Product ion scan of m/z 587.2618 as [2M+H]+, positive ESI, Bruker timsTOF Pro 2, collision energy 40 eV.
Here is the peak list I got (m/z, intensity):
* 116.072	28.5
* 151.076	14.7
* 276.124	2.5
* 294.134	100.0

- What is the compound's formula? C15H19NO5
- Main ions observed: 294.134 C15H20NO5+, 151.076 C9H11O2+, 116.072 C5H10NO2+
- Annotation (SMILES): COc1cccc(OC)c1CC(=O)N1CCC(C(=O)O)C1
